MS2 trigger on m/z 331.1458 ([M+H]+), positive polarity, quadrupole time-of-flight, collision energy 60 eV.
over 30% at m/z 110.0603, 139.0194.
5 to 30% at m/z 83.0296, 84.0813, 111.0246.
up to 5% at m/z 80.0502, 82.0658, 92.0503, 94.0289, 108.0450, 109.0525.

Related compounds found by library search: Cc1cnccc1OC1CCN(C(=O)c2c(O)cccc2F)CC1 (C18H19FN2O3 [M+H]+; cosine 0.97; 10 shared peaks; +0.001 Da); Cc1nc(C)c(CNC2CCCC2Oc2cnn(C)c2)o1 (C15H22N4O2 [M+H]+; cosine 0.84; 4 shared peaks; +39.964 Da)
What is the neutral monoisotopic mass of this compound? 330.1380
Candidate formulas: C18H19FN2O3 (+1.7 ppm), C13H23ClN6S (-2.5 ppm), C12H28Cl2N4S (-8.0 ppm); 57 CHNOPSFCl formulas within 10 ppm
Neutral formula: C18H19FN2O3
Marker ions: 84.0813 = tetrahydropyridinium (piperidine type)
Structure, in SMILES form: Cc1cnccc1OC1CCN(C(=O)c2cccc(F)c2O)CC1
